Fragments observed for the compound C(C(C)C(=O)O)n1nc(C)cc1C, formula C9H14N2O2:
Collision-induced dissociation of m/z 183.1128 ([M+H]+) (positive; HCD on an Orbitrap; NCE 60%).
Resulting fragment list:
n	mass	INTENSITY	ion
1	109.076	0.725	C6H9N2+
2	97.076	0.223	C5H9N2+
3	82.065	0.156
4	81.070	0.024
5	80.049	0.106	C5H6N+
6	79.054	0.199
7	69.033	0.692	C4H5O+
8	68.049	0.510
9	65.038	0.031
10	59.049	0.249	C3H7O+
11	56.049	0.111
12	55.054	0.044	C4H7+
13	55.018	0.035	C3H3O+
14	54.010	0.038	C3H2O+
15	53.038	0.090	C4H5+
16	53.002	0.028	C3HO+
17	45.033	0.268	C2H5O+
18	43.018	0.130	C2H3O+
19	42.034	0.192
20	41.038	1.000	C3H5+
